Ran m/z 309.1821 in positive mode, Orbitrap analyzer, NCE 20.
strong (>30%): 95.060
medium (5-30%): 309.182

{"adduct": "[M+H]+", "neutral_mass": "308.1749", "formula": "C17H20N6", "rdbe": "11", "groups": "tertiary amine, nitrile, pyridine, pyrrolidine, pyrazole", "smiles": "C1CC2CN(c3ccc(C#N)cn3)CC2N1Cc1cnn(C)c1"}
